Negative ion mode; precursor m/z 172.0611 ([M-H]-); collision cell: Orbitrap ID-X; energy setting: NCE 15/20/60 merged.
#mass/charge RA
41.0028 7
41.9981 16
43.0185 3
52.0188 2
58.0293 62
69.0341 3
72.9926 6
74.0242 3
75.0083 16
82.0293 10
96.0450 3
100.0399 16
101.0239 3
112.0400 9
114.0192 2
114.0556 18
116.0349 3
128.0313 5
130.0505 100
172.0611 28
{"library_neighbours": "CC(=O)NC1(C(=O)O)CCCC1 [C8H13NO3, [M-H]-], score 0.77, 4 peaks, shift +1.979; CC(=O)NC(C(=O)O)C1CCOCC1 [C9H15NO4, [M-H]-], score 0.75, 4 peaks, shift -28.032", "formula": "C7H11NO4", "neutral_losses": "C2H2O (ketene) to 130.0505", "smiles": "N1(C(C)=O)CC(OCC(=O)O)C1"}
